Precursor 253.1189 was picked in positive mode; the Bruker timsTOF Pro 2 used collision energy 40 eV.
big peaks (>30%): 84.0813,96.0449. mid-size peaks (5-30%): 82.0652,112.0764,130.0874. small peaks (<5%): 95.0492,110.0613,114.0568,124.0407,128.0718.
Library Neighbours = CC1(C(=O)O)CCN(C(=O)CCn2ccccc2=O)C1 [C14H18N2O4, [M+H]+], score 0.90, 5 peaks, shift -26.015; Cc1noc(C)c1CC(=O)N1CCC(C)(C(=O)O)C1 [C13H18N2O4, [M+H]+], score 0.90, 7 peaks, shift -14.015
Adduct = [M+H]+
Neutral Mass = 252.1110
Formula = C12H16N2O4
Smiles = Cc1cc(CC(=O)N2CCC(C)(C(=O)O)C2)no1
